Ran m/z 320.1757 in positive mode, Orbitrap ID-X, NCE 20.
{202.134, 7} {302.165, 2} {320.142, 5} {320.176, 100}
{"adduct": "[M+H]+", "candidate_formulas": "C20H21N3O (-0.1 ppm), C10H19F2N9O (+1.1 ppm), C15H21F4N3 (+4.0 ppm); 11 CHNOPSFCl formulas within 5 ppm", "formula": "C20H21N3O", "precursor_ion": "C20H22N3O+", "groups": "amide; benzene ring; piperidine; imidazole", "smiles": "c12ccccc1[nH]c(C1CCN(C(=O)Cc3ccccc3)CC1)n2"}
